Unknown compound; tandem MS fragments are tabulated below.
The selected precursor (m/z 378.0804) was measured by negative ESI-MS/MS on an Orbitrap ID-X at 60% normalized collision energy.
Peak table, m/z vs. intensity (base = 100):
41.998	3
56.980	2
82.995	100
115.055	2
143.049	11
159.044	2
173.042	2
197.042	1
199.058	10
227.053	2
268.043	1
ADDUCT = [M-H]-
FORMULA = C21H17NO4S
SMILES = Cc1ccc(C(O)=C2C(=O)C(=O)N(Cc3ccco3)C2c2cccs2)cc1
